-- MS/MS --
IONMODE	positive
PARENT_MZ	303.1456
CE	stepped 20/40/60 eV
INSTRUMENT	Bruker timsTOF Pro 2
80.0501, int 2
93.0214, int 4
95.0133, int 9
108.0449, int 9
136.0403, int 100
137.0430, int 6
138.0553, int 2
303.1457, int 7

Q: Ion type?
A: [M+H]+
Q: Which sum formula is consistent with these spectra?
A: C15H18N4O3
Q: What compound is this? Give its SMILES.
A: COc1ccc(C(=O)N2CCC(c3nc(C)no3)CC2)cn1
